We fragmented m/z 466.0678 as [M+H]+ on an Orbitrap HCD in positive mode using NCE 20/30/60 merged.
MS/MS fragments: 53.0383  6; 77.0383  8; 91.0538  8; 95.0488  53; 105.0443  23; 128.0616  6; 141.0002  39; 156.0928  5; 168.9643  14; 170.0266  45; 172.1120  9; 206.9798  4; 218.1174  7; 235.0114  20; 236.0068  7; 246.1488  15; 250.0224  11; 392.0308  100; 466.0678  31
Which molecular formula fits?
C21H24BrNO4S
Proposed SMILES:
CCOC(=O)C1(Cc2ccccc2Br)CCN(S(=O)(=O)c2ccccc2)CC1
